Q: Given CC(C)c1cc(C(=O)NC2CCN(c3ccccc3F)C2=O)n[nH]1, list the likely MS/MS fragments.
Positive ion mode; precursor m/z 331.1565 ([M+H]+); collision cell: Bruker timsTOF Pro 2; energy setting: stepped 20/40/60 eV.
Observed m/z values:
[124.056, 238] C7H7FN+; [136.088, 68]; [137.071, 1000] C7H9N2O+; [150.072, 112] C9H9FN+; [178.067, 555] C10H9FNO+; [313.146, 336] C17H18FN4O+; [331.157, 310] C17H20FN4O2+
CCS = 182.3
